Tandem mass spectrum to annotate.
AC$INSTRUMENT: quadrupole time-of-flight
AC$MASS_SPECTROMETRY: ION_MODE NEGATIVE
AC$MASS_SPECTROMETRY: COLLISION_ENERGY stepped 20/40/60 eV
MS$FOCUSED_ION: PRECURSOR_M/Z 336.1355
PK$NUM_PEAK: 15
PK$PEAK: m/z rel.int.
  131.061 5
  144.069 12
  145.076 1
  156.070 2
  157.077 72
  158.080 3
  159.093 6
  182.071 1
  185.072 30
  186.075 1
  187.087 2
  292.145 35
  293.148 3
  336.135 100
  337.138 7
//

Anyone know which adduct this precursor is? [M-H]-. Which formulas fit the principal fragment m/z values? 292.145 C18H18N3O-; 185.072 C11H9N2O-; 157.077 C10H9N2-. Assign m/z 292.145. C18H18N3O-. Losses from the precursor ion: CO2 (carbon dioxide) to 292.145. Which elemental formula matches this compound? C19H19N3O3. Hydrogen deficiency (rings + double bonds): 12. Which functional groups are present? carboxylic acid, amide, benzene ring, imidazole. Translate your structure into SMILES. Cc1cccc2[nH]c(CCC(=O)NCc3cccc(C(=O)O)c3)nc12. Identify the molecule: 3-{[3-(4-methyl-1H-1,3-benzodiazol-2-yl)propanamido]methyl}benzoic acid.
